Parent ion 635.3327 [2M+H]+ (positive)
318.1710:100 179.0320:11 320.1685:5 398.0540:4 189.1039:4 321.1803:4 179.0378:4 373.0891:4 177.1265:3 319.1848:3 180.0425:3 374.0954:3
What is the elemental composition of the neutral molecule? C18H23NO4. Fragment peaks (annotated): 318.1710 C18H24NO4+; 179.0320 C9H7O4+. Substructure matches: carboxylic acid; amide; benzene ring; piperidine. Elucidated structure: CC=CCC1CCCN(C(=O)c2ccc(OCC(=O)O)cc2)C1. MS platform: Bruker timsTOF Pro 2. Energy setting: 40 eV. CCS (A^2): 252.1.
